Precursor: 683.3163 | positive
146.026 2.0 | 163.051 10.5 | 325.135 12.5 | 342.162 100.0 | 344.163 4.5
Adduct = [2M+H]+
Neutral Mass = 341.1540
Formula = C19H20FN3O2
Smiles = C(c1ccc(F)cc1)C1CCCN1C(=O)c1cccc(NC(N)=O)c1
Instrument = Bruker timsTOF Pro 2
Collision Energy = stepped 20/40/60 eV
Ccs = 246.9
